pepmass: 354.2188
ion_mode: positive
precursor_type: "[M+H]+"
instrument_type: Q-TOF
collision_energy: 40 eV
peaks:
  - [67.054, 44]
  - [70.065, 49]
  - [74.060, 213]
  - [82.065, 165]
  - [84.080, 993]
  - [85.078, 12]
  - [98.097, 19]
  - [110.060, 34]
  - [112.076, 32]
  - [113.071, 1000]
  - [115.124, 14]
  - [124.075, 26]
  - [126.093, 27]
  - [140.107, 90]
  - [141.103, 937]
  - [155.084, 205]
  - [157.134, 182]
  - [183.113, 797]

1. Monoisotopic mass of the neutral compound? 353.2103
2. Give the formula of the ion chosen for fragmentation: C21H28N3O2+
3. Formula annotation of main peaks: 183.113 C9H15N2O2+, 141.103 C7H13N2O+, 113.071 C5H9N2O+, 84.080 C5H10N+, 74.060 C3H8NO+
4. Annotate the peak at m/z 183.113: C9H15N2O2+
5. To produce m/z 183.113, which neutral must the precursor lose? C12H13N
6. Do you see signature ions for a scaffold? 84.080 = tetrahydropyridinium (piperidine type)
7. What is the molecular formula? C21H27N3O2
8. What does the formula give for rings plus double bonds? 10
9. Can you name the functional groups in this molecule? amide, urea, benzene ring, piperidine
10. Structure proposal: CC(=O)N(C)C1CCN(C(=O)NCCc2cccc3ccccc23)CC1
